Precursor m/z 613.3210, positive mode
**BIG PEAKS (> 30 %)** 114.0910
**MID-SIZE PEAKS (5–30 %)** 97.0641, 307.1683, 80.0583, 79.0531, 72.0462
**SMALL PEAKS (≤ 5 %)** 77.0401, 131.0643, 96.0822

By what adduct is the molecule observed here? [2M+H]+
Predicted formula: C14H21F3N2O2
Structural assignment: O=C(NC1CCCC(C(F)(F)F)C1)NC1CC2CCC1O2
Instrument: Bruker timsTOF Pro 2
Collision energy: 60 eV
CCS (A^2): 245.6
